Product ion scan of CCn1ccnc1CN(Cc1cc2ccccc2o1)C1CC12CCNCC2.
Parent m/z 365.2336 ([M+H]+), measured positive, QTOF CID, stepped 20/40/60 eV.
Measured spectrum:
77.040 4 "C6H5+"
81.046 11 "C4H5N2+"
103.055 4 "C8H7+"
109.077 60 "C6H9N2+"
131.050 100 "C9H7O+"
239.119 7 "C15H15N2O+"
256.146 9 "C15H18N3O+"
365.234 48 "C22H29N4O+"
CCS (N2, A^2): 187.6
